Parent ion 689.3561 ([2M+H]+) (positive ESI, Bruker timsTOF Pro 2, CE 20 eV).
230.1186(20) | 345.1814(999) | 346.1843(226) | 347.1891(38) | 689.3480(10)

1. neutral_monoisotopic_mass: 344.1736
2. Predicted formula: C19H24N2O4
3. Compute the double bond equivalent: 9
4. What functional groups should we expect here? carboxylic acid, amide, benzene ring
5. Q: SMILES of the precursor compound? O=C(NC1(C(=O)O)CCC1)c1ccc(CNC(=O)C2CCCC2)cc1
